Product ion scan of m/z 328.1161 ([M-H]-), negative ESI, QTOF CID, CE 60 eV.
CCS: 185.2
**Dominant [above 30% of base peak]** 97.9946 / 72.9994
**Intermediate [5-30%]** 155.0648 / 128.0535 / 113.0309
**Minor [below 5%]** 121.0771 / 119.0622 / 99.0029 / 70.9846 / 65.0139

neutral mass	329.1232
formula	C14H23N3O2S2
rdbe	5
smiles	CC(C)Cc1cnc(NC(=O)N2CCS(=O)C(C)(C)C2)s1
